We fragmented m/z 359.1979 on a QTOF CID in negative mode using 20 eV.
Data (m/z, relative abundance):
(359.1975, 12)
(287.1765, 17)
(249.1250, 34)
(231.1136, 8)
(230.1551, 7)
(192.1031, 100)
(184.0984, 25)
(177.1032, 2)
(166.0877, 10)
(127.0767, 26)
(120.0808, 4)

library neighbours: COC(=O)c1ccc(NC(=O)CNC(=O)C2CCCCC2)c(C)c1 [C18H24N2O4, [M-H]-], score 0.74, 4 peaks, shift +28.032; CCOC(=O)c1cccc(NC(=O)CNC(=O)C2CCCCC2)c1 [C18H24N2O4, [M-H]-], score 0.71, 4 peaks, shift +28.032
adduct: [M-H]-
neutral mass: 360.2049
candidate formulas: C11H30FN6O4P (+0.4 ppm), C20H28N2O4 (+0.7 ppm), C18H30F2N2OS (+1.3 ppm), C19H31F2O2P (+6.1 ppm); 41 CHNOPSFCl formulas within 10 ppm
formula: C20H28N2O4
fragments: 287.1765 C17H23N2O2-, 249.1250 C13H17N2O3-, 231.1136 C13H15N2O2-, 192.1031 C11H14NO2-, 184.0984 C9H14NO3-, 166.0877 C9H12NO2-, 127.0767 C7H11O2-, 120.0808 C8H10N-
groups: ester; amide; benzene ring
smiles: Cc1cccc(C)c1NC(=O)CNC(=O)C(C)OC(=O)C1CCCCC1
